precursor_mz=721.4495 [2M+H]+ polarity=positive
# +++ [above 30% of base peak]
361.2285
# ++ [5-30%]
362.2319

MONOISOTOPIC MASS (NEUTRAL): 360.2213. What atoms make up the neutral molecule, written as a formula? C21H29FN2O2. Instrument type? Bruker timsTOF Pro 2. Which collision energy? 20 eV. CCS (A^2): 267.3.
